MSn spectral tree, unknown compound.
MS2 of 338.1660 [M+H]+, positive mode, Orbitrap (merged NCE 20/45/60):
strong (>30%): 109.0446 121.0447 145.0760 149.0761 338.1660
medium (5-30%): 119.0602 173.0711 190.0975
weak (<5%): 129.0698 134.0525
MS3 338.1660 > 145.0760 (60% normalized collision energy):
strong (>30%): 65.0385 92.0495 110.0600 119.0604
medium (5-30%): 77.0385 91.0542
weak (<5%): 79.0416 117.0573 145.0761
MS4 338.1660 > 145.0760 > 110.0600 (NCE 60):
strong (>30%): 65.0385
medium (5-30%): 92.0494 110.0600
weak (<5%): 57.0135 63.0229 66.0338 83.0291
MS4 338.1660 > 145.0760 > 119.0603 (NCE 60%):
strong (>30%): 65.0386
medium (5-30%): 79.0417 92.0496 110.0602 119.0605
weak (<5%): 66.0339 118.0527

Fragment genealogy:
C20H21FN3O+ -(C11H12FNO)-> C9H9N2+ -(C2H2)-> C7H7N2+
FORMULA: C20H20FN3O
SMILES: Cc1cccn2c(CC(=O)NCC3(c4ccc(F)cc4)CC3)cnc12
